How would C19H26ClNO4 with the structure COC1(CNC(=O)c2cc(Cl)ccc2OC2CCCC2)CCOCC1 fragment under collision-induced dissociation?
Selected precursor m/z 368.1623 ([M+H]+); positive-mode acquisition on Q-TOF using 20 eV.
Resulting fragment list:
368.1627 68 C19H27ClNO4+
336.1367 856 C18H23ClNO3+
268.0740 999 C13H15ClNO3+
238.0631 85 C12H13ClNO2+
223.0520 63 C12H12ClO2+
205.0420 20 C12H10ClO+
172.0166 30 C7H7ClNO2+
154.9899 21 C7H4ClO2+
114.0916 94 C6H12NO+
97.0651 153 C6H9O+
96.0812 20 C6H10N+
CCS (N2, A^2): 186.8
